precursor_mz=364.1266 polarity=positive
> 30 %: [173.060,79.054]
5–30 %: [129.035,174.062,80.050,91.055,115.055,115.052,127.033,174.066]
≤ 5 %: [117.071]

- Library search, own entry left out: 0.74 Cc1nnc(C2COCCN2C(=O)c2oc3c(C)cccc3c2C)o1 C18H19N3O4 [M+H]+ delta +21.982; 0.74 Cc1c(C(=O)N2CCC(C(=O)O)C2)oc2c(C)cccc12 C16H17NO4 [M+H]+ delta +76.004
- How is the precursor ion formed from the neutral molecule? [M+Na]+
- Monoisotopic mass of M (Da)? 341.1376
- Formulas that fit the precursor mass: C18H19N3O4 (-0.5 ppm), C12H25Cl2N5O2 (-3.4 ppm), C19H17F2N3O (+10.0 ppm); 59 CHNOPSFCl formulas within 10 ppm
- Identify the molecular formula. C18H19N3O4
- Which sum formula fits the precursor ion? C18H19N3NaO4+
- MS2 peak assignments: 173.060 C11H9O2+, 129.035 C9H5O+, 117.071 C9H9+, 115.055 C9H7+, 91.055 C7H7+
- Give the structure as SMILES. CCc1ccc2occ(C(=O)N3CCOCC3c3noc(C)n3)c2c1
- Instrument: Bruker timsTOF Pro 2
- Collision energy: 60 eV
- Collision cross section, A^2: 193.0
